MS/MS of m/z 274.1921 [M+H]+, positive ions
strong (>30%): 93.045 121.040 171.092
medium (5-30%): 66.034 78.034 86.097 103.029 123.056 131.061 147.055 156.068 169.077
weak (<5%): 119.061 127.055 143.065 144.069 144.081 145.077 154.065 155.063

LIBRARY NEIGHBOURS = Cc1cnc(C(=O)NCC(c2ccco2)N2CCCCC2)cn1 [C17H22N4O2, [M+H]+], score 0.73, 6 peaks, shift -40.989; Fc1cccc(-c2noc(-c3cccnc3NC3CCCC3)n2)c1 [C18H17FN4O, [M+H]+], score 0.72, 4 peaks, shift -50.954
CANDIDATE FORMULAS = C13H24FN3O2 (-1.6 ppm), C16H23N3O (+2.6 ppm), C14H28NO2P (-3.4 ppm), C11H23F4N3 (+7.4 ppm); 7 CHNOPSFCl formulas within 10 ppm
FORMULA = C16H23N3O
FRAGMENTS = 171.092 C11H11N2+; 169.077 C11H9N2+; 123.056 C6H7N2O+; 121.040 C6H5N2O+; 103.029 C6H3N2+; 93.045 C5H5N2+; 78.034 C5H4N+; 66.034 C4H4N+
SMILES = CC1CCN(C(=O)c2cccnc2NC2CCCC2)C1
INSTRUMENT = Bruker timsTOF Pro 2
COLLISION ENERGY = 60 eV
CCS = 169.1
